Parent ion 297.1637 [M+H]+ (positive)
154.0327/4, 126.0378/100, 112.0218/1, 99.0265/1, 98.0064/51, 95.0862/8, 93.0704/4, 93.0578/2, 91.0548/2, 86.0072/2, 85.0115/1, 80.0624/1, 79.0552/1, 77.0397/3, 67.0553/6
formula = C15H24N2O2S
smiles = COC1(C)CC(NC(=O)CCCc2nccs2)C1(C)C
instrument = Bruker timsTOF Pro 2
collision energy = 60 eV
ccs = 175.4
